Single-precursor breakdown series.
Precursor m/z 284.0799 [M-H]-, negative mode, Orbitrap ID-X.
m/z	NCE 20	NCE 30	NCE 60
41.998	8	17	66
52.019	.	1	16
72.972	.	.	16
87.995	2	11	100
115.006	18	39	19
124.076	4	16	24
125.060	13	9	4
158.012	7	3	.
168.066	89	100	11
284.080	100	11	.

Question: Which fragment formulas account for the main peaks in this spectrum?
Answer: 168.066 C8H10NO3-; 125.060 C7H9O2-; 124.076 C7H10NO-; 115.006 C4H4ClN2-; 52.019 C3H2N-; 41.998 CNO-
Question: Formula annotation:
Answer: C12H16ClN3O3
Question: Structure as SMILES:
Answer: Cn1ncc(Cl)c1C(=O)NC1CCC(C(=O)O)CC1
Question: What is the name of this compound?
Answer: 4-(4-chloro-1-methyl-1H-pyrazole-5-amido)cyclohexane-1-carboxylic acid
